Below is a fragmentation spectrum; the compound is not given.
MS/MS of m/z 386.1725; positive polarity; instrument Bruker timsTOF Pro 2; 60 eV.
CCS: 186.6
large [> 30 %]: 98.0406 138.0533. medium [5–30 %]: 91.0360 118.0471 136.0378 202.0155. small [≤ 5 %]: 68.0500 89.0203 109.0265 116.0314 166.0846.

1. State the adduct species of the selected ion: [M+H]+
2. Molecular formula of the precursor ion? C15H27F3N3O3S+
3. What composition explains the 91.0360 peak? C4H5F2+
4. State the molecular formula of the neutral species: C15H26F3N3O3S
5. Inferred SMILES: CN(C)S(=O)(=O)C1CN(C(=O)NCC2CC(C)(C)C2)CC1C(F)(F)F
